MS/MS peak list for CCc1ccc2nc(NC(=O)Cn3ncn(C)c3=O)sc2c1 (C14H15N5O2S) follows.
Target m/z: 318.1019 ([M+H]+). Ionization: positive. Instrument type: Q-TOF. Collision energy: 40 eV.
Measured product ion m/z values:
112.0514|100;151.0331|9;164.0411|6;179.0651|89;189.0491|18;191.0644|36;205.0441|14;232.0543|6
CCS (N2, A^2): 173.5
